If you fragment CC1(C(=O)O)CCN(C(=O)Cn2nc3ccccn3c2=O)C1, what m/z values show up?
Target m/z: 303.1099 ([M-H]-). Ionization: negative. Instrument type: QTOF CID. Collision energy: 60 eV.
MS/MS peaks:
MZ | I (%) | assignment
93.0454 | 100 | 
128.0707 | 51 | C6H10NO2-
91.0297 | 20 | 
166.0755 | 13 | 
97.0039 | 5 | 
85.0292 | 3 | C4H5O2-
